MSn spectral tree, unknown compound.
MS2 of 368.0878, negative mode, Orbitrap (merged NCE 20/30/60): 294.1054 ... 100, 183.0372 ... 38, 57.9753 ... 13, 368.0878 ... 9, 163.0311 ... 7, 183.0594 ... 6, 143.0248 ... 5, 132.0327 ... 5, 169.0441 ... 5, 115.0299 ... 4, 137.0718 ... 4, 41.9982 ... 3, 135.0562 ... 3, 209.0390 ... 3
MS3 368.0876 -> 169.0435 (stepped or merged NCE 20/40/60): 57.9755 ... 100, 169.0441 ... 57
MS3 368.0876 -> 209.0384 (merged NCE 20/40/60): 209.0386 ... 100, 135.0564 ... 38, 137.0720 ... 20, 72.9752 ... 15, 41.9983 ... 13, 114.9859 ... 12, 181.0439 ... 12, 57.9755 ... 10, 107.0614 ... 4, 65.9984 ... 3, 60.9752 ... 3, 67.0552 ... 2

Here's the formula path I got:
C16H16F2N3O3S- -(C7H7F2NO)-> C9H9N2O2S-
ADDUCT	[M-H]-
FORMULA	C16H17F2N3O3S
CLASS	Anilides
SMILES	CCCc1cc(=O)[nH]c(SCC(=O)Nc2ccc(OC(F)F)cc2)n1
NAME	MMP-9-IN-1
